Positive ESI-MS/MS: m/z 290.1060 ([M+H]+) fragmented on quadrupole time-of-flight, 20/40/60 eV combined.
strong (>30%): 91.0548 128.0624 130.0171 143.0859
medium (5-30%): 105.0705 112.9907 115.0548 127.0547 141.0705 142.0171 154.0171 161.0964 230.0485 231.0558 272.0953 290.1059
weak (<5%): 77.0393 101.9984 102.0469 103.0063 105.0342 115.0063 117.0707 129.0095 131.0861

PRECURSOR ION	C15H17ClN3O+
FRAGMENTS	272.0953 C15H15ClN3+; 143.0859 C11H11+; 130.0171 C4H5ClN3+; 128.0624 C10H8+; 91.0548 C7H7+
FORMULA	C15H16ClN3O
RDBE	9
SMILES	OC1CC(CNc2ncc(Cl)cn2)(c2ccccc2)C1
